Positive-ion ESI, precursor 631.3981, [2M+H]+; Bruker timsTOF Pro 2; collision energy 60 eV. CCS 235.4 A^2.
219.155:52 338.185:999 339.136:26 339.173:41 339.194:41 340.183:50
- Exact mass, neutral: 315.1947
- Suggest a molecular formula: C18H25N3O2
